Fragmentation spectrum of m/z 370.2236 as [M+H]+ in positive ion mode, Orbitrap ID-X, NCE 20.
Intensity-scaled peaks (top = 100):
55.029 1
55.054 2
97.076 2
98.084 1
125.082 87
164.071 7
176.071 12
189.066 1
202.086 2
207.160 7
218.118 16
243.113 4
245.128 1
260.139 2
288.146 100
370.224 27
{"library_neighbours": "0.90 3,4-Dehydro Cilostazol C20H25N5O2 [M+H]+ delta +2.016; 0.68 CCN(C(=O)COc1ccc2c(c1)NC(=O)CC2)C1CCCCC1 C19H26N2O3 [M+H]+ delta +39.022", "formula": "C20H27N5O2", "smiles": "C1Cc2cc(OCCCCc3nnnn3C3CCCCC3)ccc2NC1=O", "name": "cilostazol"}
